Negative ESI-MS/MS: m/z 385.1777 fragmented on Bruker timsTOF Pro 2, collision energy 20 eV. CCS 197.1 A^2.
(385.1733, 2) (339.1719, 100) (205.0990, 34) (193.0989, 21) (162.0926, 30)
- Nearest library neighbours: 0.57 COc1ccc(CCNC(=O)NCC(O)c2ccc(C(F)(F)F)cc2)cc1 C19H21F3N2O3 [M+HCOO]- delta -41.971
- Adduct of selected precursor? [M+HCOO]-
- Formulas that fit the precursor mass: C20H24N2O3 (+2.4 ppm), C15H25ClN6O (+4.9 ppm), C15H30FO5P (-5.9 ppm), C17H25F5O (-9.0 ppm); 41 CHNOPSFCl formulas within 10 ppm
- Which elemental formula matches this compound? C20H24N2O3
- Which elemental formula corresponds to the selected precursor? C21H25N2O5-
- Structure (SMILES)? CC(NC(=O)NC(CO)Cc1ccccc1)C1COc2ccccc21
